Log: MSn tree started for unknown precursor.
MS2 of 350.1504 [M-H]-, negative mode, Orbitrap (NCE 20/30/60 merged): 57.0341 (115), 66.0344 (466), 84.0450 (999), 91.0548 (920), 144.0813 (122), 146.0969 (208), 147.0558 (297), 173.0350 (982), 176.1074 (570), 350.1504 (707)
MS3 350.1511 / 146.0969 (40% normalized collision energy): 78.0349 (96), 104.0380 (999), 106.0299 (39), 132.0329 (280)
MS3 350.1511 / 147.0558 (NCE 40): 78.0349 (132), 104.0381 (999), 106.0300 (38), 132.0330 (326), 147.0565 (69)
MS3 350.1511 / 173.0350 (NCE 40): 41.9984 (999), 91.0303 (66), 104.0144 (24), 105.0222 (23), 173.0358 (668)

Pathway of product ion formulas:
C20H20N3O3-, minus C10H8N2O3 gives C10H12N-
C20H20N3O3-, minus C12H13NO2 gives C8H7N2O-
C20H20N3O3-, minus C11H15NO gives C9H5N2O2-
Formula: C20H21N3O3
Elucidated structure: Cc1nc2cc(NC(=O)N3CCOC(Cc4ccccc4)C3)ccc2o1
